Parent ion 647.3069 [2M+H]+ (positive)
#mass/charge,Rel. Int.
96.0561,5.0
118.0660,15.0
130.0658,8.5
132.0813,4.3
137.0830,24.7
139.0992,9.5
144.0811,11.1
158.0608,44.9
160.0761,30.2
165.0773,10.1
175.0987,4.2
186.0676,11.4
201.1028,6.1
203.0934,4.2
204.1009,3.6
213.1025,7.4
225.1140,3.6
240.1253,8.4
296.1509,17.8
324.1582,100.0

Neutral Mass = 323.1495
Formula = C16H17N7O
Smiles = Cc1c(C(=O)N2CCn3c(C)nnc3C2)nnn1-c1ccccc1
Instrument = Bruker timsTOF Pro 2
Collision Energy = 60 eV
Ccs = 235.9
